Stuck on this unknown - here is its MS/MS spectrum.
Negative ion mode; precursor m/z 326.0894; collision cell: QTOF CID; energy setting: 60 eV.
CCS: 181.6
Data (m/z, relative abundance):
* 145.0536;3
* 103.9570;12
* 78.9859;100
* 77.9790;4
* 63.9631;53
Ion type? [M-H]-. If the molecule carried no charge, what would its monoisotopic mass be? 327.0963. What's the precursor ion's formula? C15H20NO3S2-. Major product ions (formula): 103.9570 C2O3S-; 78.9859 CH3O2S-; 63.9631 O2S-. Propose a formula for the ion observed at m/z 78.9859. CH3O2S-. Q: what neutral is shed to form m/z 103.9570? C13H20NS. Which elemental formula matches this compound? C15H21NO3S2. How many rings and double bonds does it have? 6. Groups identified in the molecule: amide; sulfone; thioether; benzene ring. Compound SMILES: O=S(=O)(CC(=O)Nc1ccc(CSC)cc1)C1CCCC1. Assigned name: 2-(cyclopentanesulfonyl)-N-{4-[(methylsulfanyl)methyl]phenyl}acetamide.
